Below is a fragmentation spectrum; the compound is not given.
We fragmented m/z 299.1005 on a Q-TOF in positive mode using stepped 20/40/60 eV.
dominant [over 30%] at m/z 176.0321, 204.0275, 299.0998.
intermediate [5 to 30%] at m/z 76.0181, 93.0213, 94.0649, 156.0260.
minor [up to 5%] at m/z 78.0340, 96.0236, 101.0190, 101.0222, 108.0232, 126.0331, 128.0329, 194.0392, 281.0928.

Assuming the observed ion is [M+H-H2O]+, M is 299.1005 + 17.0033 = 316.1038 Da.
Taking C14H15F3N2O3 from the 61 candidates at 10 ppm (+1.0 ppm error, RDBE 7).
Fragment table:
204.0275 C8H5F3NO2+, loss of C6H9N
176.0321 C7H5F3NO+, loss of C7H9NO
156.0260 C7H4F2NO+, loss of C7H10FNO
94.0649 C6H8N+, loss of C8H6F3NO2
93.0213 C5H3NO+, loss of C9H11F3NO
76.0181 C5H2N+, loss of C9H12F3NO2
Structural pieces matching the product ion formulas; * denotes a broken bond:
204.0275 *C(=O)c1ccc(OCC(F)(F)F)cn1
176.0321 *c1ccc(OCC(F)(F)F)cn1
94.0649 *C1CN(*)CC12CC2
93.0213 *Oc1ccc(*)nc1
Result: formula C14H15F3N2O3, SMILES O=C(c1ccc(OCC(F)(F)F)cn1)N1CC(O)C2(CC2)C1
